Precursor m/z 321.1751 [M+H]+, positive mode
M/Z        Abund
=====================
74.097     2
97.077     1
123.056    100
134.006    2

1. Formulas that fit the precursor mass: C13H25FN4O2S (-1.3 ppm), C16H24N4OS (+2.3 ppm), C18H22F2N2O (-6.9 ppm); 27 CHNOPSFCl formulas within 10 ppm
2. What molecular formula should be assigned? C16H24N4OS
3. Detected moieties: amide; tertiary amine; thiophene; pyrazole
4. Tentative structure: CCN(CC)C(CNC(=O)c1c(C)cnn1C)c1ccsc1
5. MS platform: Bruker timsTOF Pro 2
6. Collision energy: 40 eV
7. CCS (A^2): 177.9
